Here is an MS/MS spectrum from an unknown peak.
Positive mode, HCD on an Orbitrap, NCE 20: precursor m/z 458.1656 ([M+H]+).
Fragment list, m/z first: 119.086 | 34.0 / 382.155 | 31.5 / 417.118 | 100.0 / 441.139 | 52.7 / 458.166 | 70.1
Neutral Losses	H3N (ammonia) to 441.139
Formula	C25H23N5O2S
Smiles	Cn1cc(C2=C(c3cn(CCCSC(=N)N)c4ccccc34)C(=O)NC2=O)c2ccccc21
Name	bisindolylmaleimide IX
